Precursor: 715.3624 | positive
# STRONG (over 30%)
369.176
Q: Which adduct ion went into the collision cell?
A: [2M+Na]+
Q: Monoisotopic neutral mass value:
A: 346.1868
Q: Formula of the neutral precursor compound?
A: C17H25F3N2O2
Q: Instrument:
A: Bruker timsTOF Pro 2
Q: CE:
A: 40 eV
Q: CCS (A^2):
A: 254.6
